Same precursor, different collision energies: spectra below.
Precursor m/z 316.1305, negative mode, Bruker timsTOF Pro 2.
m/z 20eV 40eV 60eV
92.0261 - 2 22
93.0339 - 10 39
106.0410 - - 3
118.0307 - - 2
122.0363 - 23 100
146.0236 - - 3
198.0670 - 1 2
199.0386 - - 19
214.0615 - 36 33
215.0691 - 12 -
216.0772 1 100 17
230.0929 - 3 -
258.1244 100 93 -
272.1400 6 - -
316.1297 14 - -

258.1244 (C14H16N3O2-) rules the low-energy spectrum, and 122.0363 (C5H4N3O-) rules the high-energy one.
Q: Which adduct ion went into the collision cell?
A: [M-H]-
Q: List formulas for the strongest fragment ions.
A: 258.1244 C14H16N3O2-; 216.0772 C11H10N3O2-; 214.0615 C11H8N3O2-; 122.0363 C5H4N3O-; 93.0339 C6H5O-; 92.0261 C4H2N3-
Q: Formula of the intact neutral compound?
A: C16H19N3O4
Q: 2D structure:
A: Cc1cc(NC(=O)c2cccc(OCC(=O)O)c2)nn1C(C)C
